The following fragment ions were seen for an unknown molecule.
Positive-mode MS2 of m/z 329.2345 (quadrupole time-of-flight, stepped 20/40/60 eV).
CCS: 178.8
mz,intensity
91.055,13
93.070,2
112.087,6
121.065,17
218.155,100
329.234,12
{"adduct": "[M+H]+", "formula": "C19H28N4O", "groups": "methoxy; tertiary amine; benzene ring; piperidine", "smiles": "CCc1nnc(CN2CC(C)CCC2c2ccccc2OC)n1C"}
